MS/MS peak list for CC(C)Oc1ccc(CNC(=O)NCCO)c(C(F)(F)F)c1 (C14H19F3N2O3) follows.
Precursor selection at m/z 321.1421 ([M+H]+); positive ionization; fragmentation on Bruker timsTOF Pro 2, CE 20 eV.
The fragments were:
175.036: 100 C8H6F3O+; 301.136: 39 C14H19F2N2O3+; 217.084: 30 C11H12F3O+; 194.099: 27; 321.142: 16 C14H20F3N2O3+; 117.068: 11 C4H9N2O2+; 194.104: 11 C10H14N2O2+; 183.087: 7
Collision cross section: 173.8
